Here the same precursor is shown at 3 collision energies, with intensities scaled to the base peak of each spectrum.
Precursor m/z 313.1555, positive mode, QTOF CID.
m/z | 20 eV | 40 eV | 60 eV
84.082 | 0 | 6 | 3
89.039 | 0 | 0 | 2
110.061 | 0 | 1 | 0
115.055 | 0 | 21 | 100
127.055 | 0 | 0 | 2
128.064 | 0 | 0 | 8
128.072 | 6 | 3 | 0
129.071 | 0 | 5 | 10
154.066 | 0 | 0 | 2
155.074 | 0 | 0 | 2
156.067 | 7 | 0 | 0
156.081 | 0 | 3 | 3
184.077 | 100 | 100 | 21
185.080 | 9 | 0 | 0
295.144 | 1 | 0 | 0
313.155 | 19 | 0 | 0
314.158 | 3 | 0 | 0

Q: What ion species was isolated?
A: [M+H]+
Q: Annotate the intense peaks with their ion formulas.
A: 184.077 C12H10NO+
Q: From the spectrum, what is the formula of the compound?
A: C18H20N2O3
Q: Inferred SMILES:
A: Cn1c(C(=O)N2CCC(C)(C(=O)O)C2)ccc1-c1ccccc1
